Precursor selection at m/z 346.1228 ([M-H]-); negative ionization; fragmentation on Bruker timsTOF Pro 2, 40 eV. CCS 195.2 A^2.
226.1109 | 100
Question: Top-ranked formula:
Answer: C17H21N3O3S
Question: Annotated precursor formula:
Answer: C17H20N3O3S-
Question: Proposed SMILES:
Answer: Cc1ccc(NC(=O)c2ccc(C)n2C)cc1S(=O)(=O)NC1CC1
Question: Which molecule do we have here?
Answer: N-[3-(cyclopropylsulfamoyl)-4-methylphenyl]-1,5-dimethyl-1H-pyrrole-2-carboxamide
